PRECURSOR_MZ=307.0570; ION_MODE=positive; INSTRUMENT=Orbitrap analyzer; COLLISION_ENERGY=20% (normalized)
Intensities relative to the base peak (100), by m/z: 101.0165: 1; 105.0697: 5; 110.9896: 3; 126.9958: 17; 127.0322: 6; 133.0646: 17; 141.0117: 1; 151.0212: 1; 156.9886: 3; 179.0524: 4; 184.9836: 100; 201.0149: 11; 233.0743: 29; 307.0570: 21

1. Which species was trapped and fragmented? [M+H]+
2. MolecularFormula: C14H14N2O2S2
3. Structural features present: lactam, thioether, benzene ring, thiazole
4. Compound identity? 2-(2-ethoxyphenyl)-3-(1,3-thiazol-2-yl)-1,3-thiazolidin-4-one
5. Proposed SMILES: CCOc1ccccc1C1SCC(=O)N1c1nccs1
